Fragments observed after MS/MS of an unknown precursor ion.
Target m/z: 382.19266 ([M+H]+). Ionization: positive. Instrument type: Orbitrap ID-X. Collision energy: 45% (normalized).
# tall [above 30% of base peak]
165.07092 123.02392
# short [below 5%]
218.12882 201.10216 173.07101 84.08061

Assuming [M+H]+, what neutral mass results? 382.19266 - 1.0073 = 381.1854 Da.
32 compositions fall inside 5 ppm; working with C22H24FN3O2 (+0.3 ppm; RDBE 12).
Breaking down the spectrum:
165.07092 C10H10FO+, loss of C12H15N3O
123.02392 C7H4FO+, loss of C15H21N3O
Likely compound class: Organic oxygen compounds > Organooxygen compounds > Carbonyl compounds
Pretty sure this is Benperidol, C22H24FN3O2, SMILES O=C(CCCN1CCC(n2c(=O)[nH]c3ccccc32)CC1)c1ccc(F)cc1.
